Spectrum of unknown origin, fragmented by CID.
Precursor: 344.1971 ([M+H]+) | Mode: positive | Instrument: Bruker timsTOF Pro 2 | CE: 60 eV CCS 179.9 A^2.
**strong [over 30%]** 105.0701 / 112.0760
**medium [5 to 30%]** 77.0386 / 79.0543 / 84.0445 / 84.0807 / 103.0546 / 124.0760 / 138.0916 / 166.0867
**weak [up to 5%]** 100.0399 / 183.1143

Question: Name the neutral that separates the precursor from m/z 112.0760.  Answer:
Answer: C13H16N2O2
Question: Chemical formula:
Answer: C19H25N3O3
Question: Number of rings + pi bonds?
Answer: 9
Question: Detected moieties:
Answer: amide, lactam, benzene ring, piperidine
Question: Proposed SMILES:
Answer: CC(c1ccccc1)N1CC(C(=O)N2CCCC(C(N)=O)C2)CC1=O
